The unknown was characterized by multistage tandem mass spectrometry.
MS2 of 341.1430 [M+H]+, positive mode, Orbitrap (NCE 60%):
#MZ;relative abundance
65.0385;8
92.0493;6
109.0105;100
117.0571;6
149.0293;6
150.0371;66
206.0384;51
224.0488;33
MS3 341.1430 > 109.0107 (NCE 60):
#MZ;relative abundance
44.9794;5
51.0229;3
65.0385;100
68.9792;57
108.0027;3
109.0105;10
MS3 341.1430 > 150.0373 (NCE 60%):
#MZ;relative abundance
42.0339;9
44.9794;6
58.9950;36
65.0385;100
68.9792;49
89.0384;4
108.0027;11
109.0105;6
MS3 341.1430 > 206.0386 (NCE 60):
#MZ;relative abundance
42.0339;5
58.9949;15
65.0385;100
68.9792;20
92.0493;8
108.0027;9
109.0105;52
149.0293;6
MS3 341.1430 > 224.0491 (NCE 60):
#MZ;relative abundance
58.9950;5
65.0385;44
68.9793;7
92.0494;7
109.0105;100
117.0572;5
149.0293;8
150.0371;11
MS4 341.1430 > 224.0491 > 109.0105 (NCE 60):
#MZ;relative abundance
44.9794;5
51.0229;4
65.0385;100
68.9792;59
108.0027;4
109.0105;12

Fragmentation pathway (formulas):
C18H21N4OS+ -(C9H13N)-> C9H8N3OS+
FORMULA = C18H20N4OS
SMILES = Cc1nc(C)c(-c2cc(C(=O)NCCCc3ccccc3)n[nH]2)s1
